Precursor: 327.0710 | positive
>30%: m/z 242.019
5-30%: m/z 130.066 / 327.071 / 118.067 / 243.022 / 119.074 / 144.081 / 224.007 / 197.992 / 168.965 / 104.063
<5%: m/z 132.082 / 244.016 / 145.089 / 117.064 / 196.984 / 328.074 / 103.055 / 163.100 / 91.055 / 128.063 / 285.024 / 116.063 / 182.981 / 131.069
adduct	[M+H]+
formula	C14H19BrN2O2
fragments	242.019 C10H13BrNO+; 224.007 C10H11BrN+; 197.992 C8H9BrN+; 168.965 C7H6Br+; 144.081 C10H10N+; 132.082 C9H10N+; 130.066 C9H8N+; 104.063 C8H8+
rdbe	6
smiles	CC(C)NC(=O)N1CCOC(c2ccccc2Br)C1
instrument	Bruker timsTOF Pro 2
collision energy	20/40/60 eV combined
ccs	164.3
